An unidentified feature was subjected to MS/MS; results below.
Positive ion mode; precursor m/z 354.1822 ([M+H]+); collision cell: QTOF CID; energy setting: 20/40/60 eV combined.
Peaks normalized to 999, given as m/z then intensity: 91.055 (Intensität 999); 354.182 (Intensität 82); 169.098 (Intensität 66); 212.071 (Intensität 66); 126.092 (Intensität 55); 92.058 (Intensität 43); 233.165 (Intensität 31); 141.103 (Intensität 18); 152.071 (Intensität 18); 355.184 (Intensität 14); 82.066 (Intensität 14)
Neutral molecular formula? C20H23N3O3. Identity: 2-{1-[6-(benzyloxy)pyridine-3-carbonyl]piperidin-4-yl}acetamide. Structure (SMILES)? NC(=O)CC1CCN(C(=O)c2ccc(OCc3ccccc3)nc2)CC1.
